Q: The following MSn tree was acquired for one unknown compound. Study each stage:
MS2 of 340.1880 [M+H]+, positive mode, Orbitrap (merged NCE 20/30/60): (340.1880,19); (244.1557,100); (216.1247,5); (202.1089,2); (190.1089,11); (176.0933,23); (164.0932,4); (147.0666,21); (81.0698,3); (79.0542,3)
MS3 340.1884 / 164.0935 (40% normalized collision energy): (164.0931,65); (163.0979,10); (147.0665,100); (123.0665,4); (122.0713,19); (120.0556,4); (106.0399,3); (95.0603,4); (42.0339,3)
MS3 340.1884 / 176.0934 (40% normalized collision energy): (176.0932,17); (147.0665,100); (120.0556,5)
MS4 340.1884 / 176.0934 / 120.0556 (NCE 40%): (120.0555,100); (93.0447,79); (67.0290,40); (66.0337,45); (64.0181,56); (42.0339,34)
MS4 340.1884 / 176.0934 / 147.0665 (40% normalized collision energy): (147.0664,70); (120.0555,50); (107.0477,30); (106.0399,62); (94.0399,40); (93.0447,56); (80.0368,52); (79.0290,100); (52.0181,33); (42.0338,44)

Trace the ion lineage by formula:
C17H22N7O+, minus C10H12N2O gives C7H10N5+
C17H22N7O+, minus C9H12N2O gives C8H10N5+, minus C2H4N2 gives C6H6N3+
C17H22N7O+, minus C9H12N2O gives C8H10N5+, minus CH3N gives C7H7N4+
Based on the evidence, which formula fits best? C17H21N7O. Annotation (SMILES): Cc1nc(N2CCC(Cn3cnccc3=O)CC2)c2cnn(C)c2n1.
